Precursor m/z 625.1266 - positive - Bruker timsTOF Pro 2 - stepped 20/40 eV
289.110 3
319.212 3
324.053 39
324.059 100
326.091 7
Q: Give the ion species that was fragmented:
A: [2M+Na]+
Q: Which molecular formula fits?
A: C15H12FN3OS
